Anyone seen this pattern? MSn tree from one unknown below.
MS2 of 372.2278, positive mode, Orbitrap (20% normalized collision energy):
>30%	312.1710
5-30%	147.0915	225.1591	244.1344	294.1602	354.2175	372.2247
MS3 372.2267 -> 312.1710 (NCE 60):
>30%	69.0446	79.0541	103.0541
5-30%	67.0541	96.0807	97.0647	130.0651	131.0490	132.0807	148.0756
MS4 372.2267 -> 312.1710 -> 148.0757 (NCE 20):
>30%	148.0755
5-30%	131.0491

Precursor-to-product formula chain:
C21H30N3O3+ -(C3H8O)-> C18H22N3O2+ -(C9H12N2O)-> C9H10NO+
ADDUCT	[M+H]+
FORMULA	C21H29N3O3
SMILES	CC(C)OCc1ccccc1CC(=O)NC1CC(Cn2cccn2)CC1O
